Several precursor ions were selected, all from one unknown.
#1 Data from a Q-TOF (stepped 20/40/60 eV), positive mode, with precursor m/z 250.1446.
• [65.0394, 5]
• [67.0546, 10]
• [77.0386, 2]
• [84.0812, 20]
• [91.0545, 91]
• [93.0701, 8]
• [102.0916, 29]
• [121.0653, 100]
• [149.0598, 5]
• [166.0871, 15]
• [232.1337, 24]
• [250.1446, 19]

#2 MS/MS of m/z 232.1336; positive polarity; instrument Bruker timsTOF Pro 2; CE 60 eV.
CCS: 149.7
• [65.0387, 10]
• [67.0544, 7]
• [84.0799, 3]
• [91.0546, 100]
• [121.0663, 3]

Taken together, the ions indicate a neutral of 249.1373 from 250.1446 as [M+H]+, 249.1369 from 232.1336 as [M+H-H2O]+.
{"formula": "C14H19NO3", "fragments": "from the [M+H]+ precursor, 232.1337 C14H18NO2+, 121.0653 C8H9O+, 102.0916 C5H12NO+, 91.0545 C7H7+, 84.0812 C5H10N+", "smiles": "COc1ccccc1CC(=O)NC1CCC(O)C1"}
